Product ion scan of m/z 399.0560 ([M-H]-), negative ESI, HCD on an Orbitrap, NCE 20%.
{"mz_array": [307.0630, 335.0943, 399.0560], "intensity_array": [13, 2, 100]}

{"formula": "C20H17ClN2O3S", "fragments": "307.0630 C18H12ClN2O-", "smiles": "O=C(Nc1ccc(Cl)c(N2CCCS2(=O)=O)c1)c1cccc2ccccc12"}
